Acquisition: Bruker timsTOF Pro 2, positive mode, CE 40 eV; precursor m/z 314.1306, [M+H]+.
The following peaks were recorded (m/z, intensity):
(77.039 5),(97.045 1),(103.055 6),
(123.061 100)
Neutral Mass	313.1227
Formula	C17H16FN3O2
Rdbe	11
Smiles	c1cc(-c2nnc(NCc3ccc(F)c(C)c3)o2)ccc1OC
